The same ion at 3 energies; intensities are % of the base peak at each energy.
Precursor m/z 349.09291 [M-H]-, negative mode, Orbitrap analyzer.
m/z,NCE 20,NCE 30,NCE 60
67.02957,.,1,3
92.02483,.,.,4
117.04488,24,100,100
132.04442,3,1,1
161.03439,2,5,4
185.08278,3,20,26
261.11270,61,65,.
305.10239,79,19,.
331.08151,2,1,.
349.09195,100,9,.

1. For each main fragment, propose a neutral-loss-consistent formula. 305.10239 C17H13N4O2-, 261.11270 C16H13N4-, 185.08278 C10H9N4-
2. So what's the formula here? C18H14N4O4
3. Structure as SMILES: O=C(O)c1ccc(Nc2ccnc(Nc3cccc(C(=O)O)c3)n2)cc1
